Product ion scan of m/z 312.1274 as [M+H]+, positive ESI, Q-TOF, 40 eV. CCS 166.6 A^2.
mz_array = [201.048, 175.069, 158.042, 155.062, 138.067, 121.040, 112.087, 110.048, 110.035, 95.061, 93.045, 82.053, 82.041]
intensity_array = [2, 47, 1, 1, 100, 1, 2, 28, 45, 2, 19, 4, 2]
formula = C13H15F2N5O2
smiles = CCn1cc(NC(=O)Nc2cccc(OCC(F)F)n2)cn1
name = 1-[6-(2,2-difluoroethoxy)pyridin-2-yl]-3-(1-ethyl-1H-pyrazol-4-yl)urea
